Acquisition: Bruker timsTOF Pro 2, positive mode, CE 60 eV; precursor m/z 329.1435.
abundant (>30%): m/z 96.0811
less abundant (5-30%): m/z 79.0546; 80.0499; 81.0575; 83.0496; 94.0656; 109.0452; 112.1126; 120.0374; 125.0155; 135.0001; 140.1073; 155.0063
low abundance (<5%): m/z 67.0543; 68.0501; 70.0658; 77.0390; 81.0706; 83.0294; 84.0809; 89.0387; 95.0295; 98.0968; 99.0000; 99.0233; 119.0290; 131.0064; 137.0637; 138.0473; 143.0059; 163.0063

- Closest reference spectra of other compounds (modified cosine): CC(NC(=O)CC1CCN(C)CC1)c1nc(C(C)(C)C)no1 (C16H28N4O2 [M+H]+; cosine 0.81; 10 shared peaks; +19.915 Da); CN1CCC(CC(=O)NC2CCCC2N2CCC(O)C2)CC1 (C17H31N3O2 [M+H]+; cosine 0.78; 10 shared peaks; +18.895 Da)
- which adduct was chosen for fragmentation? [M+H]+
- Possible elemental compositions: C16H22ClFN2O2 (+2.6 ppm), C19H21ClN2O (+6.0 ppm), C13H22F2O7 (+8.7 ppm); 49 CHNOPSFCl formulas within 10 ppm
- What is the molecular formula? C16H22ClFN2O2
- Which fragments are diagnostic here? 125.0155 = chlorobenzyl; 109.0452 = fluorobenzyl
- Structure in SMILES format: CN1CCC(CC(=O)NC(CO)c2cccc(Cl)c2F)CC1
